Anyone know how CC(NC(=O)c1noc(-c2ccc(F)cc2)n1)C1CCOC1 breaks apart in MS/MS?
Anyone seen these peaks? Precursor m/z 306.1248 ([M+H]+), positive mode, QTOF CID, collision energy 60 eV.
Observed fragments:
{"ms2": [[69.0706, 3, "C5H9+"], [74.0158, 6], [75.0235, 13, "C6H3+"], [79.0553, 3], [81.0706, 3, "C6H9+"], [95.0298, 100, "C6H4F+"], [123.0244, 56], [133.0334, 4], [147.0355, 3, "C8H4FN2+"], [163.0304, 4, "C8H4FN2O+"]]}
Ion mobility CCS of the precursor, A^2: 171.0
